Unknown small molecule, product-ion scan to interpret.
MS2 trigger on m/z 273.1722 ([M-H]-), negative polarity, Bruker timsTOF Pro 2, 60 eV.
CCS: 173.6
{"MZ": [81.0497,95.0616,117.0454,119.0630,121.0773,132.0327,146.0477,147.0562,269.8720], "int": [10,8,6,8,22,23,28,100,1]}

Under [M-H]-, neutral M equals 273.1722 + 1.0073 = 274.1795 Da.
Formula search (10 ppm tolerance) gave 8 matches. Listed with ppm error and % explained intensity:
C15H22N4O +0.4 ppm, 91%
C10H22F4N4 +5.2 ppm, 73%
C8H19FN10 +6.0 ppm, 63%
C15H22N4O (+0.4 ppm, RDBE 7) gives the best fit to the product ions.
Fragment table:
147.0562 C8H7N2O-, loss of C7H14N2
146.0477 C8H6N2O-, loss of C7H15N2
132.0327 C7H4N2O-, loss of C8H17N2
121.0773 C7H9N2-, loss of C8H12N2O
119.0630 C7H7N2-, loss of C8H14N2O
117.0454 C7H5N2-, loss of C8H16N2O
95.0616 C5H7N2-, loss of C10H14N2O
Substructures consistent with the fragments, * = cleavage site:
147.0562 *C(=O)Nc1cc(C)ncc1C
121.0773 *Nc1cc(C)ncc1C
119.0630 *Nc1cc(C)ncc1C
With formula C15H22N4O, the structure that explains the spectrum is Cc1cc(NC(=O)N2CC(N)C3(CCC3)C2)c(C)cn1.
